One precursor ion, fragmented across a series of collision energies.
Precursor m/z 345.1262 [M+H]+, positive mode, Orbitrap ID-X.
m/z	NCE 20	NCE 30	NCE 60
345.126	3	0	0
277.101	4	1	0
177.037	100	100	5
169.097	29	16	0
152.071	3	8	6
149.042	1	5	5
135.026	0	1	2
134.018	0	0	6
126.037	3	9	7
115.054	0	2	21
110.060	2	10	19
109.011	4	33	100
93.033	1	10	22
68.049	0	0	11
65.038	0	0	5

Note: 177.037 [C10H9OS+] is the top peak at low CE, replaced by 109.011 [C6H5S+] once the energy is high.
FRAGMENTS: 177.037 C10H9OS+, 169.097 C8H13N2O2+, 110.060 C6H8NO+, 109.011 C6H5S+, 93.033 C6H5O+, 68.049 C4H6N+
FORMULA: C18H20N2O3S
SMILES: Cc1noc(C)c1CCC(=O)NCC(c1ccsc1)c1ccco1
